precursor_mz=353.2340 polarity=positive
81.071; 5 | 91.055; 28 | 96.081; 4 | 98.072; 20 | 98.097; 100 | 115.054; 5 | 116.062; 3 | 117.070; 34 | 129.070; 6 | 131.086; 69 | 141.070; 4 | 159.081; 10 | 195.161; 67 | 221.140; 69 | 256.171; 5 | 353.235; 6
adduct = [M+H]+
candidate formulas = C21H28N4O (+1.2 ppm), C11H29FN10S (-4.0 ppm), C18H32N4OS (-8.4 ppm); 27 CHNOPSFCl formulas within 10 ppm
formula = C21H28N4O
precursor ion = C21H29N4O+
fragments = 221.140 C11H17N4O+, 195.161 C10H19N4+, 131.086 C10H11+, 117.070 C9H9+, 98.097 C6H12N+
rdbe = 10
smiles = Cc1nc(C)n(CC2CCCN(C(=O)CC3CC3c3ccccc3)C2)n1
instrument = Bruker timsTOF Pro 2
collision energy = 40 eV
ccs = 180.4
